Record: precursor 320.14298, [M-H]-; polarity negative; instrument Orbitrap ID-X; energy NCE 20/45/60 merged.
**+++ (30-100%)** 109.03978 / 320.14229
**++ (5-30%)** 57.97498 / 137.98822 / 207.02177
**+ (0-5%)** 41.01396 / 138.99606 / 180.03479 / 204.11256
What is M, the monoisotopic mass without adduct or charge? 321.1511. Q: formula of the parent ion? C16H22N3O2S-. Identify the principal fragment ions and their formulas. 207.02177 C9H7N2O2S-, 137.98822 C5H2N2OS-. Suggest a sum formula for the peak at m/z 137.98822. C5H2N2OS-. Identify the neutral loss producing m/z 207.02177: C7H15N. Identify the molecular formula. C16H23N3O2S. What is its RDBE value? 7. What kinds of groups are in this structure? amide; piperidine; thiazole. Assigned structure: C1CCN(C(=O)Cc2csc(NC(=O)C3CC3)n2)C(CC)C1.
